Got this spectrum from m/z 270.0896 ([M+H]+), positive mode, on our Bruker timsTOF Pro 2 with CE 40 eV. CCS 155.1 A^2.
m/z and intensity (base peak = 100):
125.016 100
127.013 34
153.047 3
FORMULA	C13H16ClNO3
FRAGMENTS	153.047 C9H10Cl+; 125.016 C7H6Cl+
DIAGNOSTIC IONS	125.016 = chlorobenzyl
SMILES	CC(Cc1cccc(Cl)c1)C(=O)NCCC(=O)O
